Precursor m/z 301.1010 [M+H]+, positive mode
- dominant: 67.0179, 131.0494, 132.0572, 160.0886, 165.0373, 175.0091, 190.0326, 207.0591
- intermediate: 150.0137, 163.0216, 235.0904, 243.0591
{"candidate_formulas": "C8H18ClFN6OS (+0.6 ppm), C7H18FN6O2PS (+1.2 ppm), C16H16N2O2S (+1.6 ppm), C14H18FO4P (+3.5 ppm), C21H13FO (-4.4 ppm); 23 CHNOPSFCl formulas within 5 ppm", "formula": "C16H16N2O2S", "smiles": "CCOc1ccc(-c2c(C)sc3nc(=O)cc(C)n23)cc1", "instrument": "Orbitrap ID-X", "collision_energy": "60% (normalized)"}
